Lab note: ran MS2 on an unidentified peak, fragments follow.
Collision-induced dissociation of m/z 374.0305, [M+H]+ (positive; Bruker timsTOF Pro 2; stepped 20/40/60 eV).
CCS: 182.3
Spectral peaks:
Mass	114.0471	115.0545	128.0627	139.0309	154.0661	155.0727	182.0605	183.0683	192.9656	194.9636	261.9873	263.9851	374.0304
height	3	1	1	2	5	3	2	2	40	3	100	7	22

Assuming [M+H]+, subtracting the adduct gives 374.0305 - 1.0073 = 373.0232 Da for the neutral.
Allowing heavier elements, C17H13BrFN3O fits at +1.7 ppm (RDBE 12).
Assign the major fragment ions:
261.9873 C12H9BrNO+, loss of C5H5FN2
155.0727 C11H9N+, loss of C6H5BrFN2O
Assign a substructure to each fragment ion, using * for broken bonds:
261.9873 *C(=O)c1ccc(-c2ccccc2Br)n1C
155.0727 *c1ccccc1-c1ccc(*)n1C
Structure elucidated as Cn1c(C(=O)Nc2ccncc2F)ccc1-c1ccccc1Br; its formula is C17H13BrFN3O.
